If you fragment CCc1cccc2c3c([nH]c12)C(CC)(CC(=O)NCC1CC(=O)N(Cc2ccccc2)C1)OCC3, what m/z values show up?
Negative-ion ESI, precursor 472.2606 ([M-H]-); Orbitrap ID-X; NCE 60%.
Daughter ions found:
+++, over 30%: 212.143
++, 5 to 30%: 197.119 [C11H17O3-] 238.122 242.153
+, up to 5%: 58.029 185.083 210.127 224.143
